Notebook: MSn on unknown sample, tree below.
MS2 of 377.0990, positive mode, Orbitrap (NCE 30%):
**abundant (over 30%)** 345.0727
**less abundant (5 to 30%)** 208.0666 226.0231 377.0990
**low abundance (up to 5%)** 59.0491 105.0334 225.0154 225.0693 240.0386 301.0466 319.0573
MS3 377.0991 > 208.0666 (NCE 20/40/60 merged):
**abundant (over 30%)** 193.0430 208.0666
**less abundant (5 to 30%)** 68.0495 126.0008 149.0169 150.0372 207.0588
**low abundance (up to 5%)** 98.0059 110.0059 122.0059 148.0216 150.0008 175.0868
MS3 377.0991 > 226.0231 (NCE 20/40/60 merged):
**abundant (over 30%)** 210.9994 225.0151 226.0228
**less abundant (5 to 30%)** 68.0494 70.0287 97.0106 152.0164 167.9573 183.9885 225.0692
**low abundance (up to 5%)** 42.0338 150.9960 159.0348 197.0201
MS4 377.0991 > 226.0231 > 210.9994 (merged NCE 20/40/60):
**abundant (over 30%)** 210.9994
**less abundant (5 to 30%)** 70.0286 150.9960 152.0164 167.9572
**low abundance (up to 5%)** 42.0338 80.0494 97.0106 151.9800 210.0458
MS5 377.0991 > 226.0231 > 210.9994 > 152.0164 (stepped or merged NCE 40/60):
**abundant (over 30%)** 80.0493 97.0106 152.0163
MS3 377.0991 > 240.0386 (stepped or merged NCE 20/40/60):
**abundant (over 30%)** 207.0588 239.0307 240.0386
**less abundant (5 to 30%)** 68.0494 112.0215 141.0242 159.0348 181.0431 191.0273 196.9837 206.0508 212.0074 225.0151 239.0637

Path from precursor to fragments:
C18H21N2O3S2+ -(C8H9O2S)-> C10H12N2OS+
C18H21N2O3S2+ -(C9H11O2)-> C9H10N2OS2+ -(CH3)-> C8H7N2OS2+ -(CHNS)-> C7H6NOS+
C18H21N2O3S2+ -(C8H9O2)-> C10H12N2OS2+
ADDUCT	[M+H]+
FORMULA	C18H20N2O3S2
SMILES	COCCn1c(SCC(=O)c2ccccc2)nc2c(c1=O)SC(C)C2
